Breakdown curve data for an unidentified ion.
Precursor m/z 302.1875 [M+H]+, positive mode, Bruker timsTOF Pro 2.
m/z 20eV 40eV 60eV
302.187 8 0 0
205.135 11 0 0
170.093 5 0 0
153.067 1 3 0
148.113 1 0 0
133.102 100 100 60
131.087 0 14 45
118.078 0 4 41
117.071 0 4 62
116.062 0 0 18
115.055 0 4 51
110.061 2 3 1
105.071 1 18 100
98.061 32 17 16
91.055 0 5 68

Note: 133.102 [C10H13+] is the top peak at low CE, replaced by 105.071 [C8H9+] once the energy is high.
{"fragments": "205.135 C12H17N2O+, 133.102 C10H13+, 131.087 C10H11+, 118.078 C9H10+, 117.071 C9H9+, 115.055 C9H7+, 105.071 C8H9+, 98.061 C5H8NO+", "formula": "C17H23N3O2", "smiles": "Cc1cc(C)cc(C(C)NC(=O)NCc2c(C)noc2C)c1"}
